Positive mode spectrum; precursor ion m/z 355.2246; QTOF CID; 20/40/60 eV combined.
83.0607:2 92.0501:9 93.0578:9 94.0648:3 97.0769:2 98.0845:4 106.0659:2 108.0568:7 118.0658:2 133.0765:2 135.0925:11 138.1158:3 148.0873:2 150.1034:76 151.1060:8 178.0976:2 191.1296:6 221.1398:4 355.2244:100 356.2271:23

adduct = [M+H]+
formula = C19H26N6O
fragments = 150.1034 C8H12N3+; 135.0925 C8H11N2+; 92.0501 C6H6N+
groups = lactam; tertiary amine; pyridine; piperazine; pyrazole
smiles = Cn1cc(N2CCCC(N3CCN(Cc4ccccn4)CC3)C2=O)cn1
